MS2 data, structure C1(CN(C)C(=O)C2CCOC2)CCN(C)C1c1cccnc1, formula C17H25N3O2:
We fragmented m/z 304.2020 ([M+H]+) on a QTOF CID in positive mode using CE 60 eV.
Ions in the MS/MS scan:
<pre>
69.032 = 7
80.050 = 28
81.057 = 6
82.068 = 4
84.081 = 6
91.054 = 5
94.065 = 6
96.081 = 100
117.057 = 23
118.065 = 12
132.081 = 8
143.073 = 6
</pre>
